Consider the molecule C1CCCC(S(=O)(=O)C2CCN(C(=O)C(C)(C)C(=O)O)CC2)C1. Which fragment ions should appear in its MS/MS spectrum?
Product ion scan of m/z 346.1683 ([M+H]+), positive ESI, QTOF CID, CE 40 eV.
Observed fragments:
peak_mz | Relative intensity | annotation
----- | ----- | -----
82.066 | 13 | C5H8N+
83.086 | 34 | C6H11+
84.082 | 19 | C5H10N+
87.045 | 14 | C4H7O2+
132.048 | 100 | C5H10NOS+
133.032 | 9 | C5H9O2S+
149.064 | 40 | C6H13O2S+
150.059 | 23 | C5H12NO2S+
152.107 | 17 | C9H14NO+
153.114 | 12 | C9H15NO+
258.116 | 37 | C12H20NO3S+
300.164 | 9 | C15H26NO3S+
